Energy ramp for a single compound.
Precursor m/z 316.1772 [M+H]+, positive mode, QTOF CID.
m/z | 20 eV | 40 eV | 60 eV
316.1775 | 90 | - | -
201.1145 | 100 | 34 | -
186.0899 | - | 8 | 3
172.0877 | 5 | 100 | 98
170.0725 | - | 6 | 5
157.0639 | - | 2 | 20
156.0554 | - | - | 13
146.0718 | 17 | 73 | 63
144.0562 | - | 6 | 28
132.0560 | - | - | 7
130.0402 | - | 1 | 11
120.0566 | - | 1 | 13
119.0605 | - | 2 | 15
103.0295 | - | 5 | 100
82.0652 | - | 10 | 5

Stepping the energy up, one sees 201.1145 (C11H13N4+) lose its lead to 103.0295 (C6H3N2+).
FORMULA	C16H21N5O2
NAME	2-{4-[2-(morpholin-4-yl)-2-oxoethyl]piperazin-1-yl}pyridine-4-carbonitrile
SMILES	c1cnc(N2CCN(CC(=O)N3CCOCC3)CC2)cc1C#N
